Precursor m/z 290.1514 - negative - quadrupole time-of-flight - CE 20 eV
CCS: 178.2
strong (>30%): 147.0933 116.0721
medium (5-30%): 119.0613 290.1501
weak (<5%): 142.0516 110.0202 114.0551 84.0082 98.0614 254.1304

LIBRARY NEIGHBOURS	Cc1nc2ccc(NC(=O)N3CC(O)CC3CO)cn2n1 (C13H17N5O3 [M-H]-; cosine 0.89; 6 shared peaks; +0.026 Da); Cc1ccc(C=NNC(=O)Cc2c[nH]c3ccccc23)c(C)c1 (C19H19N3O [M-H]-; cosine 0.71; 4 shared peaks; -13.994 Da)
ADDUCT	[M-H]-
CANDIDATE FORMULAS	C15H21N3O3 (+1.3 ppm), C12H22FN3O4 (-2.6 ppm), C10H21F4N3O2 (+5.8 ppm), C13H20F3N3O (+9.7 ppm); 14 CHNOPSFCl formulas within 10 ppm
FORMULA	C15H21N3O3
PRECURSOR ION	C15H20N3O3-
GROUPS	alcohol, urea, pyridine, pyrrolidine
SMILES	O=C(Nc1ccc(C2CCC2)cn1)N1CC(O)CC1CO
